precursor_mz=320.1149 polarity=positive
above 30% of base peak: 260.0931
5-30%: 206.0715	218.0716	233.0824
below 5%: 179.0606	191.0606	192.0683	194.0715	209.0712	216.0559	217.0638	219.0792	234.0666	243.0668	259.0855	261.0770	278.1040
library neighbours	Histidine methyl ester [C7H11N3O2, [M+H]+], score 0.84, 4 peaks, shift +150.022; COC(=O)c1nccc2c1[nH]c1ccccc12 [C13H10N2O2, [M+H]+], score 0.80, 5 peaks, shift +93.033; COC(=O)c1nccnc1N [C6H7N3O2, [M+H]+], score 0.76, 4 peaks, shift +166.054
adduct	[M+H]+
candidate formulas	C14H22FNO2S2 (+0.1 ppm), C11H19Cl2N7 (-0.9 ppm), C10H18F4N3O2P (+1.1 ppm), C14H14FN5O3 (-1.4 ppm), C17H13N5O2 (+2.2 ppm); 30 CHNOPSFCl formulas within 5 ppm
formula	C17H13N5O2
fragments	278.1040 C15H12N5O+, 260.0931 C15H10N5+, 243.0668 C15H7N4+
smiles	COC(=O)c1cc2c([nH]c3ccccc32)c(-c2ccnc(N)n2)n1
instrument	Orbitrap ID-X
collision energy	NCE 60
